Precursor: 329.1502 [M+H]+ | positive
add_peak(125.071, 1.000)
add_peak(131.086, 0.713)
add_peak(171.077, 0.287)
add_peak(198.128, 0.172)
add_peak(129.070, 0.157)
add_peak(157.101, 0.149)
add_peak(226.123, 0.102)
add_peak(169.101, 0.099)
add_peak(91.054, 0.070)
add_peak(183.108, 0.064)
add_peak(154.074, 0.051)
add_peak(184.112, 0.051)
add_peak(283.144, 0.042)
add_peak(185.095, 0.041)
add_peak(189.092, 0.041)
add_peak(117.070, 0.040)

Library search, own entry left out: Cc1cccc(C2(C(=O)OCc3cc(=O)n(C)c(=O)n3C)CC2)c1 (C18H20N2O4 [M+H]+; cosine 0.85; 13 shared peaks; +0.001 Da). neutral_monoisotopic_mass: 328.1423. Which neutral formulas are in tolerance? C18H20N2O4 (+1.9 ppm), C17H25ClO4 (-3.7 ppm), C12H21N6O3P (+5.0 ppm), C13H20F4N2O3 (+5.8 ppm); 50 CHNOPSFCl formulas within 10 ppm. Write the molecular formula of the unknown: C18H20N2O4. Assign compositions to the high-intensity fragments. 171.077 C7H11N2O3+; 131.086 C10H11+; 125.071 C6H9N2O+. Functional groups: ester; benzene ring; pyrimidine. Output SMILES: Cn1c(COC(=O)Cc2ccc3c(c2)CCC3)cc(=O)n(C)c1=O. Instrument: Bruker timsTOF Pro 2. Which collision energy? 40 eV. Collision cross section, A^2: 172.1.
